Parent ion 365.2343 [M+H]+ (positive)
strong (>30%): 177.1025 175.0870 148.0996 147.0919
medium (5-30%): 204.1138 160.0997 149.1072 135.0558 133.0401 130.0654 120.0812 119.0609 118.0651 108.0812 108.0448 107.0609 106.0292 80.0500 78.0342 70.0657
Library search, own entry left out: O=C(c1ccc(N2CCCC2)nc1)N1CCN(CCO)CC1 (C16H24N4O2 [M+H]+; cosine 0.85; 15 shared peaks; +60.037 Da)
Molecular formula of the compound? C22H28N4O
What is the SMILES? CCC1CN(c2ccccc2)CCN1C(=O)c1ccc(N2CCCC2)nc1
Instrument: Bruker timsTOF Pro 2
Which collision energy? 60 eV
Collision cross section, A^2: 199.2
